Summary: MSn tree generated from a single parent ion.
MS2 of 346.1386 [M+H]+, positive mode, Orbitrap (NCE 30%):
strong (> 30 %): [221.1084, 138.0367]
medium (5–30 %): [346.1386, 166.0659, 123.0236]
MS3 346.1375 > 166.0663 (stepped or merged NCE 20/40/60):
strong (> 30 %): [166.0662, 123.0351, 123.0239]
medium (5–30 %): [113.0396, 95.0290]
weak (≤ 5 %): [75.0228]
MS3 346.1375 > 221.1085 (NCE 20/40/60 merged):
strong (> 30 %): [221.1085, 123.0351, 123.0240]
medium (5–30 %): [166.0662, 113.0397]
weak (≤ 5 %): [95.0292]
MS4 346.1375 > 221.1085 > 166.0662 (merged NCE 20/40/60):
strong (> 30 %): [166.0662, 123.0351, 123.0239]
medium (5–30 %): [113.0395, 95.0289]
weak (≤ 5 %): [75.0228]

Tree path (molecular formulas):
C18H21FN3OS+ -(C9H12N2S)-> C9H9FNO+
C18H21FN3OS+ -(C6H7NS)-> C12H14FN2O+ -(C3H5N)-> C9H9FNO+
{"formula": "C18H20FN3OS", "smiles": "O=C(c1ccc(F)cc1)N1CCN(Cc2nc(C3CC3)cs2)CC1"}
